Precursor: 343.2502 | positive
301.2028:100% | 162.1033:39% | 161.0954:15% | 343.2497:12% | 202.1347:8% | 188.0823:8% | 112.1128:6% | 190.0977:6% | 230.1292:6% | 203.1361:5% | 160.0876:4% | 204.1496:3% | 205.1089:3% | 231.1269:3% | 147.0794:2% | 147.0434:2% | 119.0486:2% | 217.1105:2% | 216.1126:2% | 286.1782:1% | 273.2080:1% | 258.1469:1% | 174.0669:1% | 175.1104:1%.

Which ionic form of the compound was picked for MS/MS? [M+H]+
Predicted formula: C20H30N4O
Determine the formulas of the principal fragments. 301.2028 C17H25N4O+, 202.1347 C12H16N3+, 162.1033 C9H12N3+
What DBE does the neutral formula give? 8
Q: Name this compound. 1-[1,6-bis(propan-2-yl)-1H-pyrazolo[3,4-b]pyridine-4-carbonyl]-2-(propan-2-yl)pyrrolidine
Resolved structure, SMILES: C(=O)(c1cc(C(C)C)nc2c1cnn2C(C)C)N1CCCC1C(C)C
Instrument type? Bruker timsTOF Pro 2
Energy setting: 40 eV
CCS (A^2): 192.6
